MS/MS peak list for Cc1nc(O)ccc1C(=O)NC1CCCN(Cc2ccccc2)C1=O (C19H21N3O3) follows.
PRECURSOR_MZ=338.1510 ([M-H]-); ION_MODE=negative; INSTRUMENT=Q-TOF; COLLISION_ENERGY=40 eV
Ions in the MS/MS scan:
338.152 ... 9 (C19H20N3O3-), 229.086 ... 8, 138.043 ... 3 (C6H6N2O2-), 136.040 ... 5 (C7H6NO2-), 135.032 ... 9 (C7H5NO2-), 133.040 ... 3 (C7H5N2O-), 108.046 ... 100 (C6H6NO-), 107.038 ... 20 (C6H5NO-)
